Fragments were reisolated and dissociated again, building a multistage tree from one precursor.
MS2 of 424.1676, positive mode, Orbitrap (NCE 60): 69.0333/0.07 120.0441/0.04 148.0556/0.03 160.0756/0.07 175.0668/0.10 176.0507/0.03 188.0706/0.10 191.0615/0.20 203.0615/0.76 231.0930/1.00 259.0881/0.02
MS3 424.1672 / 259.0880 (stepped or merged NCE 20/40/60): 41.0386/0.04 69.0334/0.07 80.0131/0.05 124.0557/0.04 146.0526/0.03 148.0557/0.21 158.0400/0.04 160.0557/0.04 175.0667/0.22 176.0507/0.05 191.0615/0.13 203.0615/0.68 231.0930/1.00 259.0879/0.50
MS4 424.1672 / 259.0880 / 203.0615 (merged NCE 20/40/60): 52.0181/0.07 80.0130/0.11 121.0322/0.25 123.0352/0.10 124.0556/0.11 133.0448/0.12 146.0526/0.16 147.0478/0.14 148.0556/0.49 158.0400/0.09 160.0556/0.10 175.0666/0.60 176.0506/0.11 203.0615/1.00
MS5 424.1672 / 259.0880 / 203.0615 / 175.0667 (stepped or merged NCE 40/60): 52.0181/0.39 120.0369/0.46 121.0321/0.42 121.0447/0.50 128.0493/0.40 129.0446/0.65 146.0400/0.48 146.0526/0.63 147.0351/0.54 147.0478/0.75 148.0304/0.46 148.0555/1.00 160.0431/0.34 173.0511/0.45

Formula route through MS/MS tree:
C23H23FN3O4+, minus C9H11NO2 gives C14H12FN2O2+, minus C3H4O gives C11H8FN2O+, minus CO gives C10H8FN2+
adduct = [M+H]+
formula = C23H22FN3O4
smiles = CCOC(=O)c1ccccc1NC(=O)CCCn1nc(-c2ccc(F)cc2)ccc1=O
